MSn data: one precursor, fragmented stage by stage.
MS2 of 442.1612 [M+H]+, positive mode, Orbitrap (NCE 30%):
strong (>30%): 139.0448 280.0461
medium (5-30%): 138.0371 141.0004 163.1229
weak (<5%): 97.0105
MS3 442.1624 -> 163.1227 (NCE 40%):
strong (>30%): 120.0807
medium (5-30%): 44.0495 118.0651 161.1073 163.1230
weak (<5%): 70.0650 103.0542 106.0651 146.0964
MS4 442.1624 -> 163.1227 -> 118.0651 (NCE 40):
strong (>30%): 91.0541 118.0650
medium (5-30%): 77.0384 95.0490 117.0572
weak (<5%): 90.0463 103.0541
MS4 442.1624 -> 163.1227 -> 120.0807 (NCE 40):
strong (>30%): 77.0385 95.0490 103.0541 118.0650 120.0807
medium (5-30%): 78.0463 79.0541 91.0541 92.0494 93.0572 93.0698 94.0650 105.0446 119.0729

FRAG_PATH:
C23H28N3O2S2+ -(C13H13NO2S2)-> C10H15N2+ -(C2H7N)-> C8H8N+
C23H28N3O2S2+ -(C13H13NO2S2)-> C10H15N2+ -(C2H5N)-> C8H10N+
FORMULA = C23H27N3O2S2
SMILES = CC(NS(=O)(=O)c1ccccc1)C(c1cccs1)N1CCN(c2ccccc2)CC1
